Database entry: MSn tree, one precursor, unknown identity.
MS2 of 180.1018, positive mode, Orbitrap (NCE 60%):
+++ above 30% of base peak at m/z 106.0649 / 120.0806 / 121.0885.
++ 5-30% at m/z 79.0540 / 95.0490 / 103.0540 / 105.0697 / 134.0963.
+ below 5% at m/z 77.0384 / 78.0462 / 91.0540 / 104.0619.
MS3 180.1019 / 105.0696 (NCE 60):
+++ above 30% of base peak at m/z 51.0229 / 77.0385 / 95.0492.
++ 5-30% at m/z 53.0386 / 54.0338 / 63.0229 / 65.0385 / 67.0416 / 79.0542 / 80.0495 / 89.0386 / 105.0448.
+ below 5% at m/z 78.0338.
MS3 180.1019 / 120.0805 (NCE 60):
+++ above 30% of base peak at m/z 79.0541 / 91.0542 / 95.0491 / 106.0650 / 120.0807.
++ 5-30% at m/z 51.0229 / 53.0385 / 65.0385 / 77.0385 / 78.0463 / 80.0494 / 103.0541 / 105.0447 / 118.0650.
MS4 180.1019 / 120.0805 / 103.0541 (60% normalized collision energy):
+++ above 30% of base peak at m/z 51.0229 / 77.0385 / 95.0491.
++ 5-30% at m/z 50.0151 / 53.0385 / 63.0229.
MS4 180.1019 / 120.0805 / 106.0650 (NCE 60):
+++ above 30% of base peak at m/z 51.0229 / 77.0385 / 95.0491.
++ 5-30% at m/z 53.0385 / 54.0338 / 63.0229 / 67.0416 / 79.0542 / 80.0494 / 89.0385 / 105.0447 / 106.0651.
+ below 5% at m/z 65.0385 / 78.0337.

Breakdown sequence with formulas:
C10H14NO2+, minus C2H5NO2 gives C8H9+
C10H14NO2+, minus C2H4O2 gives C8H10N+, minus H3N gives C8H7+
C10H14NO2+, minus C2H4O2 gives C8H10N+, minus CH2 gives C7H8N+
Fragmented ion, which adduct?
[M+H]+
State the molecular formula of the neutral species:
C10H13NO2
Structure, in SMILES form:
c1(C)cccc(C)c1NCC(=O)O
